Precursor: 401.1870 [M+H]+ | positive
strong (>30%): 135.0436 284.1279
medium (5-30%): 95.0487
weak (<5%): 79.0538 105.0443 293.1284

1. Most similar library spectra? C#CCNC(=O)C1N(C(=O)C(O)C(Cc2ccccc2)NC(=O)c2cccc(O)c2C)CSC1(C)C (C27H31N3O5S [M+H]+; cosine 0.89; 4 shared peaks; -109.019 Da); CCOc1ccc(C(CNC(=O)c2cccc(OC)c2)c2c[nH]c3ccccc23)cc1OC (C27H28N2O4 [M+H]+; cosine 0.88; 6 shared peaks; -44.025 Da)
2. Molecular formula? C25H24N2O3
3. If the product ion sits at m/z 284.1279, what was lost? C8H7N
4. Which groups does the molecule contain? amide; methoxy; benzene ring; indole
5. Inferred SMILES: COc1ccc(C(CNC(=O)c2ccccc2OC)c2c[nH]c3ccccc23)cc1
6. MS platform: Orbitrap ID-X
7. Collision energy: merged NCE 15/20/60
